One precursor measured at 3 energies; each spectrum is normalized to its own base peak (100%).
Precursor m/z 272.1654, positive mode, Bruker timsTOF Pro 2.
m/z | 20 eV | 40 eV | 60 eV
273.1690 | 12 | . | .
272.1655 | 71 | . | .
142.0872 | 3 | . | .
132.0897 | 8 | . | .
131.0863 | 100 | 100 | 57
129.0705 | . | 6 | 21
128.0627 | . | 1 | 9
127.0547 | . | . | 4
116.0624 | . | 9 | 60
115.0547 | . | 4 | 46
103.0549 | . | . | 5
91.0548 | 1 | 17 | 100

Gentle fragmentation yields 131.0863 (C10H11+) as the main ion, while stronger fragmentation makes 91.0548 (C7H7+) the main ion.
Adduct: [M+H]+
Fragments: 131.0863 C10H11+; 129.0705 C10H9+; 116.0624 C9H8+; 115.0547 C9H7+; 91.0548 C7H7+
Formula: C17H21NO2
Smiles: O=C(O)C1CC2CCC1N2Cc1ccc2c(c1)CCC2
